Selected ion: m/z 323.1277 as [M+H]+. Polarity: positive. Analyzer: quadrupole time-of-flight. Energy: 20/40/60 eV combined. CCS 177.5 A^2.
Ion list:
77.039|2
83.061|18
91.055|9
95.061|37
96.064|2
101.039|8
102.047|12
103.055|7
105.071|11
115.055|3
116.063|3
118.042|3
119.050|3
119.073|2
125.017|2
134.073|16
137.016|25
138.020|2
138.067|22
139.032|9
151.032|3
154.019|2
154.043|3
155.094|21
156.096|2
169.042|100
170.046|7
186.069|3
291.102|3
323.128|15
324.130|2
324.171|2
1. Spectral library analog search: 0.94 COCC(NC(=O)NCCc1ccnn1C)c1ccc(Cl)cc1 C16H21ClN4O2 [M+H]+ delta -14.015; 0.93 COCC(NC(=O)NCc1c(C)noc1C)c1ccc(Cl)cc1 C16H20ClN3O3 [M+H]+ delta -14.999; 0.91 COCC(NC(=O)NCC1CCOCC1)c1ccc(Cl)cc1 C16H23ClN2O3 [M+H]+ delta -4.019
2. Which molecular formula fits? C15H19ClN4O2
3. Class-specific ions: 91.055 = benzyl/tropylium
4. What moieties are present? methoxy; urea; benzene ring; pyrazole; aryl chloride
5. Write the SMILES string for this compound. COCC(NC(=O)NCc1ccnn1C)c1ccc(Cl)cc1
